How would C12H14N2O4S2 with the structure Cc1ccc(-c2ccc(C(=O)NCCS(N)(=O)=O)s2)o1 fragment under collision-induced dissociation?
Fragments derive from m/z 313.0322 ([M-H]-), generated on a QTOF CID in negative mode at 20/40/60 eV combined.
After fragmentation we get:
Mz = [61.971, 63.963, 78.973, 79.981, 93.997, 105.996, 149.003, 163.022, 313.033];
abundance = [13, 12, 10, 100, 6, 7, 73, 11, 78];
annotation = ["NOS-", "O2S-", "HNO2S-", "H2NO2S-", "CH4NO2S-", "C2H4NO2S-", "C3H5N2O3S-", "C9H7OS-", "C12H13N2O4S2-"]
Ion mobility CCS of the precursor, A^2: 178.0
